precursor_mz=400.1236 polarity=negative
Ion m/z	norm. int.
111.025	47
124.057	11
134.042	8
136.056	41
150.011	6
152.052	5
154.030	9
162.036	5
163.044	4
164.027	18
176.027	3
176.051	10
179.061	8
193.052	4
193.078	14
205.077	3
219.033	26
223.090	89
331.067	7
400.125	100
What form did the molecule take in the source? [M-H]-. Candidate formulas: C18H24FNO6S (+0.1 ppm), C21H21ClFN3O2 (+0.6 ppm), C14H18ClF2N9O (+4.5 ppm), C13H26Cl2FN7S (-5.7 ppm); 141 CHNOPSFCl formulas within 10 ppm. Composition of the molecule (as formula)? C21H21ClFN3O2. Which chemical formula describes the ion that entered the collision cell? C21H20ClFN3O2-. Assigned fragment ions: 219.033 C11H8ClN2O-; 193.078 C10H10FN2O-; 176.051 C10H7FNO-; 162.036 C9H5FNO-; 152.052 C8H7FNO-; 136.056 C8H7FN-; 134.042 C8H5FN-; 124.057 C7H7FN-. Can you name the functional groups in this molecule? amide; aniline nitrogen; benzene ring; indole; morpholine; aryl fluoride; aryl chloride. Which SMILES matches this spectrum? O=C(NCCc1c[nH]c2cc(Cl)ccc12)c1cc(F)ccc1N1CCOCC1. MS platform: Bruker timsTOF Pro 2. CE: 40 eV. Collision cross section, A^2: 184.8.
